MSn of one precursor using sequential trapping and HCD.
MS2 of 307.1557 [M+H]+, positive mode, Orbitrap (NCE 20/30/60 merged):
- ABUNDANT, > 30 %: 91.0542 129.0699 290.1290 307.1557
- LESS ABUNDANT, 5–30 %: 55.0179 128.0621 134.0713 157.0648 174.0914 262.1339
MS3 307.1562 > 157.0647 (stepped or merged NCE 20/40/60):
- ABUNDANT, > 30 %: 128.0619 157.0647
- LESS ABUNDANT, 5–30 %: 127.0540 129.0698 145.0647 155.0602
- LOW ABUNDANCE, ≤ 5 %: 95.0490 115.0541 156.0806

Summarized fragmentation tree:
C18H19N4O+ -(C7H10N4)-> C11H9O+
Elemental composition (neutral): C18H18N4O
Any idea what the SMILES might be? N(c1cc(C)c(C#N)cn1)C1CCC(=O)NC1c1ccccc1
